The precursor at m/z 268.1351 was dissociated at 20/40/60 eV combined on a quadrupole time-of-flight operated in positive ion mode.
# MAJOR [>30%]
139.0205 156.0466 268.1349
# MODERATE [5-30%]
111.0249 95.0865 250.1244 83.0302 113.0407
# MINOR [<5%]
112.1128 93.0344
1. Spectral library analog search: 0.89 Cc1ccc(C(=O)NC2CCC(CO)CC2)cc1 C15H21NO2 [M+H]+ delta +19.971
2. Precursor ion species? [M+H]+
3. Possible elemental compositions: C7H18FN7OS (+0.2 ppm), C14H18FNO3 (+2.8 ppm), C10H17N7S (+4.5 ppm), C14H21NO2S (-5.5 ppm), C17H17NO2 (+7.1 ppm); 16 CHNOPSFCl formulas within 10 ppm
4. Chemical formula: C14H18FNO3
5. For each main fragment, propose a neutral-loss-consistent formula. 156.0466 C7H7FNO2+, 139.0205 C7H4FO2+, 111.0249 C6H4FO+
6. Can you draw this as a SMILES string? O=C(NC1CCCCC1CO)c1ccc(F)c(O)c1
